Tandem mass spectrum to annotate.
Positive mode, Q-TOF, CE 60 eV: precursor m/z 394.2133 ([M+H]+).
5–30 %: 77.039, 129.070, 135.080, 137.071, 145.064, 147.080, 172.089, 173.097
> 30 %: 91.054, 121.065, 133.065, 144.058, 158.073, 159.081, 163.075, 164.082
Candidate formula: C23H27N3O3
Resolved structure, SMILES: COc1ccc(C2(C(=O)N3CCc4nn(C)c(=O)cc4C3)CC3(CCC3)C2)cc1
Identify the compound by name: 6-[2-(4-methoxyphenyl)spiro[3.3]heptane-2-carbonyl]-2-methyl-2H,3H,5H,6H,7H,8H-pyrido[4,3-c]pyridazin-3-one
